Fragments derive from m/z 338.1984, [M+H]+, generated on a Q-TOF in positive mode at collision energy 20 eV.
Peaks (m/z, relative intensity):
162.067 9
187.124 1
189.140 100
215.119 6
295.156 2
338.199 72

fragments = 189.140 C12H17N2+; 162.067 C8H8N3O+
formula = C19H23N5O
groups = tertiary amine; pyridine; piperidine; pyrazole
smiles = n1cccc(CC2CCN(Cc3cc(-c4cnn(C)c4)no3)CC2)c1
